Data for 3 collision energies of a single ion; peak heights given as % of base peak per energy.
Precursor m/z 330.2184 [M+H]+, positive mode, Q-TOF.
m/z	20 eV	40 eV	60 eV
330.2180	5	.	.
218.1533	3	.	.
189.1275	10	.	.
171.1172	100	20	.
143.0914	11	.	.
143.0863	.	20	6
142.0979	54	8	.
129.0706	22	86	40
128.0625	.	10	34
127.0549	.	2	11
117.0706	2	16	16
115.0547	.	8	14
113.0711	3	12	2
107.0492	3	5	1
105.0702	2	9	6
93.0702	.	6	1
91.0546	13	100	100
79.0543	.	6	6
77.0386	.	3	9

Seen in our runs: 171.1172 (C13H15+) tops the low-energy scan, 91.0546 (C7H7+) tops the high-energy scan.
Question: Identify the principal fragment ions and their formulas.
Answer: 189.1275 C13H17O+; 171.1172 C13H15+; 143.0863 C11H11+; 142.0979 C6H12N3O+; 129.0706 C10H9+; 128.0625 C10H8+; 127.0549 C10H7+; 117.0706 C9H9+
Question: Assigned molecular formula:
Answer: C19H27N3O2
Question: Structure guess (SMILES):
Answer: CC(C)c1noc(CNC(c2ccccc2)C2(CO)CCCC2)n1
Question: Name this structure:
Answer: {1-[phenyl({[3-(propan-2-yl)-1,2,4-oxadiazol-5-yl]methyl}amino)methyl]cyclopentyl}methanol
